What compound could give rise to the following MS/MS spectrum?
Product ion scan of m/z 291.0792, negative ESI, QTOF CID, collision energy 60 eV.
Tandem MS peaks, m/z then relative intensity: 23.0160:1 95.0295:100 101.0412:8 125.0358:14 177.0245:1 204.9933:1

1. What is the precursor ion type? [M-H]-
2. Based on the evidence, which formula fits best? C14H13FN2O4
3. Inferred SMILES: Cc1cc(C(=O)NC(CC(=O)O)c2ccc(F)cc2)on1
